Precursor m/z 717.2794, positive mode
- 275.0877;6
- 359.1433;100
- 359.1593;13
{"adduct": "[2M+H]+", "neutral_mass": "358.1363", "formula": "C16H23FN2O4S", "instrument": "Bruker timsTOF Pro 2", "collision_energy": "20/40/60 eV combined", "ccs": "289.2"}
